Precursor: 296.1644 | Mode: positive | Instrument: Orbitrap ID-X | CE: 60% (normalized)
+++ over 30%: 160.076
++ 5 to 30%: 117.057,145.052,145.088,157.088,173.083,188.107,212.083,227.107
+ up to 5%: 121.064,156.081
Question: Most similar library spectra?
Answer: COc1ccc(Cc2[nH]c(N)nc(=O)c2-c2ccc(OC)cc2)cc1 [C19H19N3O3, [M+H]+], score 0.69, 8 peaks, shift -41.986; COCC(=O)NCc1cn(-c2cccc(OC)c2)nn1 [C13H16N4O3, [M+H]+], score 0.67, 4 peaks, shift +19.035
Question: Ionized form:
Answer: [M+H-H2O]+
Question: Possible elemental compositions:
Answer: C19H23NO3 (-0.3 ppm), C12H23N7OS (-2.5 ppm), C13H29Cl2N3O (-3.4 ppm), C16H24FNO4 (-4.0 ppm); 15 CHNOPSFCl formulas within 5 ppm
Question: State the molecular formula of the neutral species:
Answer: C19H23NO3
Question: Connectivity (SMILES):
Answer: COc1ccc(C(O)(c2ccc(OC)cc2)C2CCCN2)cc1
